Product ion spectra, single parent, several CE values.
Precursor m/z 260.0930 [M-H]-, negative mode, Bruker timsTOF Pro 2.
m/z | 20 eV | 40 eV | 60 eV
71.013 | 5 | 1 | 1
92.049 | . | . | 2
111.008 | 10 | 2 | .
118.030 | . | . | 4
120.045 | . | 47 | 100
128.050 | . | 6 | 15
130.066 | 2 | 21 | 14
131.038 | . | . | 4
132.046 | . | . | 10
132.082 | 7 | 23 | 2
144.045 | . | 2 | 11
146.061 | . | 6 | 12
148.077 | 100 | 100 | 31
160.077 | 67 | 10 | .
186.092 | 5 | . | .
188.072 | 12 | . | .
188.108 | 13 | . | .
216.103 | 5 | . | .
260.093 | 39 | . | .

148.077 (C9H10NO-) rules the low-energy spectrum, and 120.045 (C7H6NO-) rules the high-energy one.
FRAGMENTS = 188.108 C12H14NO-; 188.072 C11H10NO2-; 160.077 C10H10NO-; 148.077 C9H10NO-; 146.061 C9H8NO-; 144.045 C9H6NO-; 132.082 C9H10N-; 132.046 C8H6NO-
FORMULA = C14H15NO4
SMILES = C1C(C(=O)O)C1C(=O)N1CCCc2cccc(O)c21
NAME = rac-(1R,2R)-2-(8-hydroxy-1,2,3,4-tetrahydroquinoline-1-carbonyl)cyclopropane-1-carboxylic acid
